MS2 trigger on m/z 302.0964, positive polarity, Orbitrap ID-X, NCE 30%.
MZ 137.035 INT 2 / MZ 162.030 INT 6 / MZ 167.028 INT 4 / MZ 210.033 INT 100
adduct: [M+H]+
candidate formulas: C15H15N3O2S (+2.1 ppm), C12H13F6NO (-3.4 ppm), C12H19ClF3NS (+4.1 ppm); 22 CHNOPSFCl formulas within 5 ppm
formula: C15H15N3O2S
fragments: 210.033 C8H8N3O2S+, 167.028 C7H7N2OS+, 162.030 C7H4N3O2+
smiles: CSc1nc(=O)c2c([nH]1)NC(=O)CC2c1ccc(C)cc1
